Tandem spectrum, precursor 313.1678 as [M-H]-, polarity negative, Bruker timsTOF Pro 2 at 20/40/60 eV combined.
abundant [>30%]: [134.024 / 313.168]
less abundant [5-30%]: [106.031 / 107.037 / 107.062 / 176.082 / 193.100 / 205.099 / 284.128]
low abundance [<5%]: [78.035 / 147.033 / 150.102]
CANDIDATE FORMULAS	C17H22N4O2 (+2.5 ppm), C17H30OS2 (+4.0 ppm), C14H26ClF3N2 (+4.5 ppm), C11H24F2N4O4 (-4.7 ppm), C9H27ClN8S (-5.5 ppm); 27 CHNOPSFCl formulas within 10 ppm
FORMULA	C17H22N4O2
RDBE	9
SMILES	CCOc1ccc(NC(=O)CN2Cc3c[nH]nc3C(C)C2)cc1
NAME	N-(4-ethoxyphenyl)-2-{7-methyl-2H,4H,5H,6H,7H-pyrazolo[4,3-c]pyridin-5-yl}acetamide
